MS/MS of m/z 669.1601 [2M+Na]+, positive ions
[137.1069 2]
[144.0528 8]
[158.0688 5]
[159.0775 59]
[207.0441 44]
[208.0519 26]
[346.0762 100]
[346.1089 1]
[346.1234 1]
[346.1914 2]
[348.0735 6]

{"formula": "C15H18ClN3OS", "smiles": "Cc1nnc(CS(=O)C(C)c2ccc(Cl)cc2)n1C1CC1", "instrument": "Bruker timsTOF Pro 2", "collision_energy": "20/40/60 eV combined", "ccs": "254.0"}
